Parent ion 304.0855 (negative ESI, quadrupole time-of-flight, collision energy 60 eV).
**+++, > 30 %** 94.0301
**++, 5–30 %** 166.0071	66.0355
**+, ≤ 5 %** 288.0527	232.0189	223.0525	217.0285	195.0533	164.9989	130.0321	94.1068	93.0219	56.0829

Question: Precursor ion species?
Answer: [M-H]-
Question: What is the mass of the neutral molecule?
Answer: 305.0931
Question: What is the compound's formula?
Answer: C15H16ClN3O2
Question: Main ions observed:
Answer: 166.0071 C8H5ClNO-, 94.0301 C5H4NO-, 66.0355 C4H4N-
Question: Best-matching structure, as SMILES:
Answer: CN(C)Cc1cc(NC(=O)c2cc[nH]c(=O)c2)ccc1Cl
